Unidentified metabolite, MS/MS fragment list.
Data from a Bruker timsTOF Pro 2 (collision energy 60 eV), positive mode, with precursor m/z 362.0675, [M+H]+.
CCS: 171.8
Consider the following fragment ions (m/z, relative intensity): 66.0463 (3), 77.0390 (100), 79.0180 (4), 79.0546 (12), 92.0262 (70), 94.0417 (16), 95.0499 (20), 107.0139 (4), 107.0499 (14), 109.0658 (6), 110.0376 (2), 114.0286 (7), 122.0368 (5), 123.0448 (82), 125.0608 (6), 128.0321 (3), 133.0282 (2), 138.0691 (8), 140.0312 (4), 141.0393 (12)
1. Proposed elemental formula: C15H14F3NO4S
2. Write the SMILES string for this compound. COc1ccc(OC)c(S(=O)(=O)Nc2ccccc2C(F)(F)F)c1
